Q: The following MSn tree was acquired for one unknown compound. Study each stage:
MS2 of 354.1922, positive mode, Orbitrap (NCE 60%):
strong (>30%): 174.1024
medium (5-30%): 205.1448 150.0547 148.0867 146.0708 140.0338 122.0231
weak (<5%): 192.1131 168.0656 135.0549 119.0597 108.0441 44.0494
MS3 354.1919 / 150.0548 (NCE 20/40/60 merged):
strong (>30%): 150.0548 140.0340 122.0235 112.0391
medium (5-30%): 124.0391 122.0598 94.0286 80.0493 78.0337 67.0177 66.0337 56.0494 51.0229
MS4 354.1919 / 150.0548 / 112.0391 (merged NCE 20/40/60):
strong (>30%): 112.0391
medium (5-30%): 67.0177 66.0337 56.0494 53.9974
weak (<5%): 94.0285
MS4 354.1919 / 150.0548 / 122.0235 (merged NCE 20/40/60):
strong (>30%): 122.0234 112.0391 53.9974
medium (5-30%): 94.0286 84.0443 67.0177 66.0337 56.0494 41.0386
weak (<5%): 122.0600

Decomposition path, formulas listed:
C19H24N5O2+, minus C11H16N4 gives C8H8NO2+, minus C3H2 gives C5H6NO2+
C19H24N5O2+, minus C11H16N4 gives C8H8NO2+, minus C2H4 gives C6H4NO2+
adduct: [M+H]+
formula: C19H23N5O2
smiles: CCOc1ncccc1C(=O)N(C)C1CN(c2cc3c(nn2)CCC3)C1
